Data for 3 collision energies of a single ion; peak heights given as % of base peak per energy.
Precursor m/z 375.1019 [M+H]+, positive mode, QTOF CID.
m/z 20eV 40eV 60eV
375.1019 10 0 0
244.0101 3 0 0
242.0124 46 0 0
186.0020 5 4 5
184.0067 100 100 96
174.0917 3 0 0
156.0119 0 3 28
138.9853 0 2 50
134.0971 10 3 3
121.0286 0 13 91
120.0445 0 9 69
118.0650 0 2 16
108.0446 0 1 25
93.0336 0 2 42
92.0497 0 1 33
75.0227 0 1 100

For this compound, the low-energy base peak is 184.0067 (C7H6NO3S+) and the high-energy base peak is 75.0227 (C6H3+).
1. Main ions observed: 242.0124 C9H8NO5S+, 184.0067 C7H6NO3S+, 156.0119 C6H6NO2S+, 138.9853 C6H3O2S+, 121.0286 C7H5O2+, 120.0445 C7H6NO+, 118.0650 C8H8N+, 93.0336 C6H5O+
2. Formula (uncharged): C18H18N2O5S
3. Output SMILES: NS(=O)(=O)c1ccc(C(=O)OCC(=O)N2CCCc3ccccc32)cc1
